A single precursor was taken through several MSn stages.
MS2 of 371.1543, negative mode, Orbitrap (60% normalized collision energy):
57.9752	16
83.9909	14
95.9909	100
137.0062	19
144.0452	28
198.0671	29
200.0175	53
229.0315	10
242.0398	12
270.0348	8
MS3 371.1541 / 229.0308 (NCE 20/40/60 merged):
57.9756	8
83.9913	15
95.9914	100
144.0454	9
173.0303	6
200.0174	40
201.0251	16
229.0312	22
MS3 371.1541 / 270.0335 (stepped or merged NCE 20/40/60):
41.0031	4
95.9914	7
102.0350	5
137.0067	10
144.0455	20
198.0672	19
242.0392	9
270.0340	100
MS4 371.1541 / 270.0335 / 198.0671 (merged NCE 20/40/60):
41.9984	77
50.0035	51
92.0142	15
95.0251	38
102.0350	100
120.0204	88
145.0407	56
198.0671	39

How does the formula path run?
C19H23N4O2S-, minus C6H15N gives C13H8N3O2S-, minus C2OS gives C11H8N3O-
Adduct	[M-H]-
Formula	C19H24N4O2S
Smiles	CC(C)N(C(=O)CSc1ccc(NC(=O)c2ccccc2)nn1)C(C)C
